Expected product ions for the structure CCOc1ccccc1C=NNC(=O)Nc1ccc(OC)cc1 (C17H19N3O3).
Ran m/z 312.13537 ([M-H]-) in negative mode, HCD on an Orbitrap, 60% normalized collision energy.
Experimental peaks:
++ 5-30%: 107.03706 [C6H5NO-]; 43.01842 [C2H3O-]; 107.04973 [C7H7O-]
+++ above 30% of base peak: 117.04527 [C7H5N2-]; 106.04182
